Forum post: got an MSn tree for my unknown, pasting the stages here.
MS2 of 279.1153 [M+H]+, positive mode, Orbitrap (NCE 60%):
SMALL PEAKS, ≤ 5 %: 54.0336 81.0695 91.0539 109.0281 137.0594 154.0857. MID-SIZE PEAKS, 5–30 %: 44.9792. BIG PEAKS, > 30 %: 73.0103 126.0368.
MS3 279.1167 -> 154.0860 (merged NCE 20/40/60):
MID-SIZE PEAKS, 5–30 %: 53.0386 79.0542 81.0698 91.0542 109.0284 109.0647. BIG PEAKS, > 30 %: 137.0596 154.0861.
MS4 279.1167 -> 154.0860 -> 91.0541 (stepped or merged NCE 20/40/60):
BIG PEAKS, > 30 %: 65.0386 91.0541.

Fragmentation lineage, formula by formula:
C14H19N2O2S+ -(C6H7NS)-> C8H12NO2+ -(CH5NO2)-> C7H7+
formula: C14H18N2O2S
smiles: Cc1csc(C(C)NC(=O)c2occc2C(C)C)n1
